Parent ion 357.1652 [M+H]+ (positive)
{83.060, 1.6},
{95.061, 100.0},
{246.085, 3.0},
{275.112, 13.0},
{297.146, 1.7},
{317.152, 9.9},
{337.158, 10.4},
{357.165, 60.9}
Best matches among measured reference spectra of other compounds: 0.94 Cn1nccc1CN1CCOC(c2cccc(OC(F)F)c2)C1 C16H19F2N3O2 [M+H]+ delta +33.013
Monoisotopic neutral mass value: 356.1572
What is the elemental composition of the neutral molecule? C15H19F3N6O
What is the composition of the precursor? C15H20F3N6O+
Annotate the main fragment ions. 337.158 C15H19F2N6O+, 317.152 C15H18FN6O+, 275.112 C11H14F3N4O+, 246.085 C10H11F3N3O+, 95.061 C5H7N2+
Please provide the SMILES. Cn1cc(CNC(=O)NCC2CCc3nc(C(F)(F)F)cn3C2)cn1
Which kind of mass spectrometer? Bruker timsTOF Pro 2
Which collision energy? 20 eV
CCS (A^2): 169.4
